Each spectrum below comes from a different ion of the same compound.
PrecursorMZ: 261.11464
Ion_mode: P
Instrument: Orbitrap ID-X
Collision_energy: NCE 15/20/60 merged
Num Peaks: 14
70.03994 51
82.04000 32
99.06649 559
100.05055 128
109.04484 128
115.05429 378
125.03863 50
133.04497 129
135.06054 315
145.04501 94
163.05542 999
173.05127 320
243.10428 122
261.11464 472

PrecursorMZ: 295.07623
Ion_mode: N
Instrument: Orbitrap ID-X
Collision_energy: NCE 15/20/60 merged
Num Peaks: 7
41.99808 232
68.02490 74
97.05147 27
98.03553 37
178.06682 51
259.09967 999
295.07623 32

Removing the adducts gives 260.1074 from 261.11464 as [M+H]+; 260.1068 from 295.07623 as [M+Cl]-.
Q: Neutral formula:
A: C13H13FN4O
Q: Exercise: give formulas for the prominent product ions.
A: from the [M+H]+ precursor, 163.05542 C10H8FO+; 135.06054 C9H8F+; 133.04497 C9H6F+; 115.05429 C9H7+; 99.06649 C3H7N4+
Q: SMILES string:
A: O=C(NCc1ncn[nH]1)C1CC1c1ccc(F)cc1
